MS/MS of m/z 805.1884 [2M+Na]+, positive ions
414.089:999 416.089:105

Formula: C21H17N3O3S
Instrument: Bruker timsTOF Pro 2
Collision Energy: 20/40/60 eV combined
Ccs: 271.2
